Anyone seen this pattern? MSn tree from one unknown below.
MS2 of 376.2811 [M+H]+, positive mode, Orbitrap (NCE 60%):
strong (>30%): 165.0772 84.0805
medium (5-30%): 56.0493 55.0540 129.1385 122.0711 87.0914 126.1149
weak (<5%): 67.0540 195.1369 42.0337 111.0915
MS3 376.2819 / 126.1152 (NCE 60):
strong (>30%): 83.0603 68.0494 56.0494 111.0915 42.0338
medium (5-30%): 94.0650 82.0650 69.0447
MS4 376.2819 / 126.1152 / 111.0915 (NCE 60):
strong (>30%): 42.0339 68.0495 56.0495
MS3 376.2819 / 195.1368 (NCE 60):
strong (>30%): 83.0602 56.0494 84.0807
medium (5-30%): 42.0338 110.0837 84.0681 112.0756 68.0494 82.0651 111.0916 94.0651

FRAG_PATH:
C19H34N7O+, minus C12H20N5O gives C7H14N2+, minus CH3 gives C6H11N2+
C19H34N7O+, minus C9H17N4 gives C10H17N3O+
Formula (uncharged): C19H33N7O
What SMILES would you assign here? CC(C)N1CCN(C2CCN(C(=O)NC3CCc4ncnn4C3)CC2)CC1
